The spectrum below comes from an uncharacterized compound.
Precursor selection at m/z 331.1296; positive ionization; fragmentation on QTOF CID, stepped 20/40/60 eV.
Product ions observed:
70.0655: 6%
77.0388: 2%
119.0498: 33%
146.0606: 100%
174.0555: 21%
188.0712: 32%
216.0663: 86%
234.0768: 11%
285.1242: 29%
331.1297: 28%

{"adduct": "[M+H]+", "precursor_ion": "C17H19N2O5+", "fragments": "285.1242 C16H17N2O3+; 216.0663 C12H10NO3+; 188.0712 C11H10NO2+; 174.0555 C10H8NO2+; 146.0606 C9H8NO+", "diagnostic_ions": "77.0388 = phenyl; 70.0655 = pyrrolinium (proline/pyrrolidine immonium)", "formula": "C17H18N2O5", "groups": "carboxylic acid; amide; methoxy; benzene ring; pyrrolidine", "smiles": "c1cc(-c2nc(C(=O)N3CCCC3C(=O)O)c(C)o2)ccc1OC"}
